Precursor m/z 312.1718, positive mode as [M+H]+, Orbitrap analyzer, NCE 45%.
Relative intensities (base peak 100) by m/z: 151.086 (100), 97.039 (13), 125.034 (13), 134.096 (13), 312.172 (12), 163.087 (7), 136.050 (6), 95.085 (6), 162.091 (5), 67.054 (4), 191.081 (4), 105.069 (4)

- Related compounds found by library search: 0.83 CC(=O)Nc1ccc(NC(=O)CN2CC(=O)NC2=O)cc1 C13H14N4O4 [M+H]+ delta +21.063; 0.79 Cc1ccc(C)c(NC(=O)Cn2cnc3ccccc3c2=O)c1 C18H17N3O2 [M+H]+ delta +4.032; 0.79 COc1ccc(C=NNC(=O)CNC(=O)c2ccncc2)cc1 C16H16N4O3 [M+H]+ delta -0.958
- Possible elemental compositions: C8H22FN9OS (-2.2 ppm), C17H26ClNO2 (-2.2 ppm), C12H23F2N3O4 (-3.7 ppm), C18H21N3O2 (+3.7 ppm), C10H26ClN7S (-4.4 ppm); 13 CHNOPSFCl formulas within 5 ppm
- Neutral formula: C18H21N3O2
- Parent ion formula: C18H22N3O2+
- Best-matching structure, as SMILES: C1CCc2ncn(CC(=O)Nc3cccc(C)c3C)c(=O)c2C1
- Name: N-(2,3-dimethylphenyl)-2-(4-oxo-3,4,5,6,7,8-hexahydroquinazolin-3-yl)acetamide
